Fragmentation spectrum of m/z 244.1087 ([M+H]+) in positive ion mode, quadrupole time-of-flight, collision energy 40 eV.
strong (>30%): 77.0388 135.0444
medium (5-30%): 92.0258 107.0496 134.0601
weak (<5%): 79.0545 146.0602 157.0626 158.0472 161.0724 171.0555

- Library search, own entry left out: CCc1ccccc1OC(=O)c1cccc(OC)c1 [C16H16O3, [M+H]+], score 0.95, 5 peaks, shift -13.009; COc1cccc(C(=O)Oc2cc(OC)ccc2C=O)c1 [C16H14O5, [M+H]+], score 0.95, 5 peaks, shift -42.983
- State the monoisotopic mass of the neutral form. 243.1008
- Best-fit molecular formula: C13H13N3O2
- Can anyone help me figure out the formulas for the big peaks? 107.0496 C7H7O+, 92.0258 C4H2N3+, 79.0545 C6H7+, 77.0388 C6H5+
- Translate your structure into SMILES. CCNc1oc(-c2ccc(OC)cc2)nc1C#N
- Name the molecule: 5-(ethylamino)-2-(4-methoxyphenyl)-1,3-oxazole-4-carbonitrile
